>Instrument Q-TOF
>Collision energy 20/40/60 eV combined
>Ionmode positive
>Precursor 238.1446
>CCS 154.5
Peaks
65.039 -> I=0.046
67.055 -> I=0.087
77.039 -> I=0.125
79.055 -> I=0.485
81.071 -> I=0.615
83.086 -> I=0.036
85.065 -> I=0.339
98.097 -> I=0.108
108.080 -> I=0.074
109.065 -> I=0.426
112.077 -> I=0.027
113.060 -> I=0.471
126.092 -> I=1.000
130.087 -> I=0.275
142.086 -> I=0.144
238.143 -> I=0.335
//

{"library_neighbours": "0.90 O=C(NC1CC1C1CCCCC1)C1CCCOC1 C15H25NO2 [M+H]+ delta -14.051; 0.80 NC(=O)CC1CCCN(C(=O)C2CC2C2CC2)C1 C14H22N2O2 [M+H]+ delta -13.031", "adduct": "[M+H-H2O]+", "neutral_mass": "255.1471", "candidate_formulas": "C13H21NO4 (+3.3 ppm), C11H23F2NOS (+4.1 ppm), C8H22ClN5O2 (+6.6 ppm), C13H22ClN3 (-9.2 ppm); 9 CHNOPSFCl formulas within 10 ppm", "formula": "C13H21NO4", "smiles": "O=C(O)C(CNC(=O)C1CCCOC1)CC1CC1"}
